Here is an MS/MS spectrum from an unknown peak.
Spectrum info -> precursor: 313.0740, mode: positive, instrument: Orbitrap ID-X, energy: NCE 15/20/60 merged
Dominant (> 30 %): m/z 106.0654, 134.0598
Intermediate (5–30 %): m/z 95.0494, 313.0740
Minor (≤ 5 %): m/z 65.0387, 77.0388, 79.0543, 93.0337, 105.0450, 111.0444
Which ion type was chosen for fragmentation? [M+H]+. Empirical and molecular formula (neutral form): C17H13ClN2O2. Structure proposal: CN(C(=O)Oc1ccnc2cc(Cl)ccc12)c1ccccc1.
